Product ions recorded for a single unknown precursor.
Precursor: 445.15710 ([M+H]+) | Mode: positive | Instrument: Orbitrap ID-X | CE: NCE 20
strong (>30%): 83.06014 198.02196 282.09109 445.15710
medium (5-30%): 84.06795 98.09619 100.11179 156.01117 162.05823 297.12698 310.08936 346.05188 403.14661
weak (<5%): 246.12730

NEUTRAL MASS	444.1501
PRECURSOR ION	C18H29N4O5S2+
FRAGMENTS	282.09109 C12H16N3O3S+; 198.02196 C8H8NO3S+; 162.05823 C6H12NO2S+; 156.01117 C6H6NO2S+; 83.06014 C4H7N2+
FORMULA	C18H28N4O5S2
RDBE	7
GROUPS	amide; sulfonamide; benzene ring; piperazine
SMILES	CC(=O)Nc1ccc(S(=O)(=O)N2CCN(S(=O)(=O)N3CCCCCC3)CC2)cc1
